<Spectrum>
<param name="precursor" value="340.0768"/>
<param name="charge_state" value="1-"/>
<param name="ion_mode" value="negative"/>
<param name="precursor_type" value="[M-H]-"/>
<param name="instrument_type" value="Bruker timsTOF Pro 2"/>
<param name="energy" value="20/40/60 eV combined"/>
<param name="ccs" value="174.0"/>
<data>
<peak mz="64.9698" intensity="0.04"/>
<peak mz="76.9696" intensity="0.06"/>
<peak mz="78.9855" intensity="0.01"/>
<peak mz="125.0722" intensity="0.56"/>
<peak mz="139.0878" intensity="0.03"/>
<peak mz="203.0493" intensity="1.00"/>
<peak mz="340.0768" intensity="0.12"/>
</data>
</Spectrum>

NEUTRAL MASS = 341.0846
CANDIDATE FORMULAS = C10H20F4NO3PS (+0.9 ppm), C15H9F2N7O (+1.2 ppm), C14H16FN3O4S (-1.4 ppm), C12H22Cl2N3O2P (+4.1 ppm), C17H18ClF2NS (+7.1 ppm); 84 CHNOPSFCl formulas within 10 ppm
FORMULA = C14H16FN3O4S
SMILES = CCCc1noc(CS(=O)(=O)CC(=O)Nc2cccc(F)c2)n1
NAME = N-(3-fluorophenyl)-2-[(3-propyl-1,2,4-oxadiazol-5-yl)methanesulfonyl]acetamide
